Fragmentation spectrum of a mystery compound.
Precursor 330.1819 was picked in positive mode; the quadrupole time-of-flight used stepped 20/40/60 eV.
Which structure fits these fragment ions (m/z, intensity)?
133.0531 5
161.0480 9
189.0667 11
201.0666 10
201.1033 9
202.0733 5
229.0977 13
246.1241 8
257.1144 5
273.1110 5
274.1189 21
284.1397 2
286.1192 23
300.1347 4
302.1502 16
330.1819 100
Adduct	[M+H]+
Formula	C18H23N3O3
Smiles	CCOc1cc2nccc(N3CCC(C(N)=O)C3)c2cc1OCC
